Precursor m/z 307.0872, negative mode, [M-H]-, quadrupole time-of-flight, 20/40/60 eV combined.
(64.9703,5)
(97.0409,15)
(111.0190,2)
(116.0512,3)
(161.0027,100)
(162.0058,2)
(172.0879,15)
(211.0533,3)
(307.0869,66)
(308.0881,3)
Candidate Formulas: C7H15F3N4O6 (+0.3 ppm), C13H16N4O3S (+0.5 ppm), C8H16F4N4O2S (+4.8 ppm); 56 CHNOPSFCl formulas within 10 ppm
Formula: C13H16N4O3S
Name: 3-amino-N-[(2,3-dihydro-1H-isoindol-5-yl)methyl]-5-methyl-1,2-oxazole-4-sulfonamide
Smiles: Cc1onc(N)c1S(=O)(=O)NCc1ccc2c(c1)CNC2
